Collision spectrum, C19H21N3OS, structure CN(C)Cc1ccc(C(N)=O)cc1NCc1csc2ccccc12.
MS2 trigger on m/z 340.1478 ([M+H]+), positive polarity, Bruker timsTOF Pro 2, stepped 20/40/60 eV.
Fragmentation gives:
91.055 20
118.066 100
135.027 13
144.045 6
147.027 49
161.072 51
218.097 7
219.105 13
236.055 8
250.069 6
252.085 33
295.091 87
Ion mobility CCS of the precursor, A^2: 175.4
